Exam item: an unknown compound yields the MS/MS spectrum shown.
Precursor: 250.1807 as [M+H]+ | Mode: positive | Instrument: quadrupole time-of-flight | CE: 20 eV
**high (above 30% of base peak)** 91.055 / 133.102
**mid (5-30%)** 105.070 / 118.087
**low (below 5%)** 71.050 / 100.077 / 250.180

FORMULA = C15H23NO2
SMILES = c1ccc(C(NCC2(O)CCOC2)C(C)C)cc1
